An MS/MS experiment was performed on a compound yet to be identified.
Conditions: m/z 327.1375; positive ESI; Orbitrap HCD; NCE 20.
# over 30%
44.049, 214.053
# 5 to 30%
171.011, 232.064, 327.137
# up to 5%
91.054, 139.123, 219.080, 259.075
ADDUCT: [M+H]+
FORMULA: C15H22N2O4S
SMILES: c1cc(OC)ccc1S(=O)(=O)N(C)CC(=O)NC1CCCC1
